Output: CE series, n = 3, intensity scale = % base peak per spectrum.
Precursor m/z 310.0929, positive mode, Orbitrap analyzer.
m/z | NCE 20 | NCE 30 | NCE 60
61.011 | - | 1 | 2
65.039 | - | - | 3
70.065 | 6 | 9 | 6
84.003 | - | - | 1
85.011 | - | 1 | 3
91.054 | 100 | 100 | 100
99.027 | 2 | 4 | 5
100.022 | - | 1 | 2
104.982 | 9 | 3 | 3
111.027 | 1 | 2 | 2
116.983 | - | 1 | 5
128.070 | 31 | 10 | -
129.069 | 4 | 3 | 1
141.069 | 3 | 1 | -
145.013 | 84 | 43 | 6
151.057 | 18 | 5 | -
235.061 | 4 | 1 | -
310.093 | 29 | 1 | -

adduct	[M+H-H2O]+
fragments	145.013 C6H9S2+; 128.070 C6H10NO2+; 91.054 C7H7+
formula	C15H21NO3S2
smiles	C1(O)(CNC(=O)COCc2ccccc2)CSCCSC1
